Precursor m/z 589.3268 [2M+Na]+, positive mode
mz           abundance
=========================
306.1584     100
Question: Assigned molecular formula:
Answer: C17H21N3O
Question: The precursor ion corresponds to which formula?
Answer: C34H42N6NaO2+
Question: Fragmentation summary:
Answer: 306.1584 C17H21N3NaO+
Question: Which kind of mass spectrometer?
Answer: Bruker timsTOF Pro 2
Question: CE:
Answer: stepped 20/40/60 eV
Question: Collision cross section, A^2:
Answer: 266.6
